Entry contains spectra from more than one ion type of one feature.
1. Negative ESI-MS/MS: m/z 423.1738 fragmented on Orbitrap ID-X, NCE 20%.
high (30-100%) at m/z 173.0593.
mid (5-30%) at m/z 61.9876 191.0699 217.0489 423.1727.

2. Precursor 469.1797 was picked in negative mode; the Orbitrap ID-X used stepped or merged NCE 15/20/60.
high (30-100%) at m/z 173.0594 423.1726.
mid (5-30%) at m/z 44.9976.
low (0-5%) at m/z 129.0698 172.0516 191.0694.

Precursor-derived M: 424.1811 from 423.1738 as [M-H]-, 424.1815 from 469.1797 as [M+HCOO]-.
From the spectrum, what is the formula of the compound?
C24H28N2O3S
Compound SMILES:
Cc1cc(C)c2c(=O)cc(C(=O)NCC(c3cccs3)N3CCCCCC3)oc2c1
